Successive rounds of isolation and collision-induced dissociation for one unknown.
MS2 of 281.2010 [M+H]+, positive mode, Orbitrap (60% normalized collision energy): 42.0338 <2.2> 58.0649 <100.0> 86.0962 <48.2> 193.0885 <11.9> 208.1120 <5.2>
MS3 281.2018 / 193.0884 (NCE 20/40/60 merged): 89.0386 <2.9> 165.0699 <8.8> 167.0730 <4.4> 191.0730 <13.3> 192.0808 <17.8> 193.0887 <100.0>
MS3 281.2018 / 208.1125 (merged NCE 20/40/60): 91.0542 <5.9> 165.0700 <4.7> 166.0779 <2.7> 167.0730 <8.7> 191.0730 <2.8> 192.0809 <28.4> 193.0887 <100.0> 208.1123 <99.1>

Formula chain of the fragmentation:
C19H25N2+, minus C5H14N gives C14H11N+
C19H25N2+, minus C4H11N gives C15H14N+
Formula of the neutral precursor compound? C19H24N2. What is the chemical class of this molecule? Dibenzazepines. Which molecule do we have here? imipramine. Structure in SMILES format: CN(C)CCCN1c2ccccc2CCc2ccccc21.
